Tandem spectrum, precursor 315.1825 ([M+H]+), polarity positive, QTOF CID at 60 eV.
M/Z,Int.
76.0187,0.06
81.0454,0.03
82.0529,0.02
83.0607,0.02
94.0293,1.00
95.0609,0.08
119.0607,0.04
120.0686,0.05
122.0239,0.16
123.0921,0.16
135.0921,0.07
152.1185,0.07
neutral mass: 314.1743
precursor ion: C17H23N4O2+
fragments: 123.0921 C7H11N2+; 122.0239 C6H4NO2+; 94.0293 C5H4NO+
formula: C17H22N4O2
rdbe: 9
groups: amide, pyridine, piperidine, imidazole
smiles: CC(C)Oc1cncc(C(=O)N2CCCC(c3ncc[nH]3)C2)c1
